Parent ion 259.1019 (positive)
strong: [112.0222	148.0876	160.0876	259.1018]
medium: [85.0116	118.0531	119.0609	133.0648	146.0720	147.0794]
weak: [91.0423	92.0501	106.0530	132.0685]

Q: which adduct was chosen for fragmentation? [M+H]+. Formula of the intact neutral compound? C13H14N4S. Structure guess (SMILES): Cc1ncsc1CN(C)c1nc2ccccc2[nH]1. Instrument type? Bruker timsTOF Pro 2. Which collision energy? stepped 20/40/60 eV. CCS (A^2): 157.1.
